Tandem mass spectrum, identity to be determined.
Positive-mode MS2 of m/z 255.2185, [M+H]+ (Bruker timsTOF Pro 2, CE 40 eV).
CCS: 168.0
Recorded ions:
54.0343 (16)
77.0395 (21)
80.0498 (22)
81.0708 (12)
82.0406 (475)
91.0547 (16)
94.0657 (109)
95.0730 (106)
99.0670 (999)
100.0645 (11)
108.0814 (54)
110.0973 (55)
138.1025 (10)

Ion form [M+H]+; neutral M computed as 255.2185 - 1.0073 = 254.2112.
At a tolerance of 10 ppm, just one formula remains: C13H26N4O, with +2.2 ppm error and an RDBE of 3.
So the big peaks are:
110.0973 C7H12N+, loss of C6H15N3O
99.0670 C3H7N4+, loss of C10H20O
95.0730 C6H9N+, loss of C7H18N3O
94.0657 C6H8N+, loss of C7H19N3O
82.0406 C3H4N3+, loss of C10H23NO
Portions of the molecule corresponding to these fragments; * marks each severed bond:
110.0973 *CNC(C*)(CC)CC
99.0670 *NCc1cn(*)nn1
82.0406 *Cc1cn(*)nn1
The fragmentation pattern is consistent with CCC(CC)(CO)NCc1cn(C(C)(C)C)nn1, formula C13H26N4O.
